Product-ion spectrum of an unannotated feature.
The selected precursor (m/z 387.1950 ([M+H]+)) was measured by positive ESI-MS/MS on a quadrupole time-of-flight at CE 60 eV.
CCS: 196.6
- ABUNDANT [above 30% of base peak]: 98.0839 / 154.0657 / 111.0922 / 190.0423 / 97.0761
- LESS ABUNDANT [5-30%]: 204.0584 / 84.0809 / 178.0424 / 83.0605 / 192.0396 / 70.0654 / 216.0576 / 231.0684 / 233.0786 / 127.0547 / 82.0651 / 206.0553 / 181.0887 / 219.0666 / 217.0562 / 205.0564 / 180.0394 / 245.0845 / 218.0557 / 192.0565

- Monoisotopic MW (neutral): 386.1873
- Hallmark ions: 70.0654 = pyrrolinium (proline/pyrrolidine immonium)
- Based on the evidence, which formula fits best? C21H27ClN4O
- Count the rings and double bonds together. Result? 10
- Substructure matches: amide, tertiary amine, benzene ring, pyridine, piperazine, pyrrolidine, aryl chloride
- Inferred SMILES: Cc1c(Cl)c(CN2CCN(CC(=O)N3CCCC3)CC2)nc2ccccc12
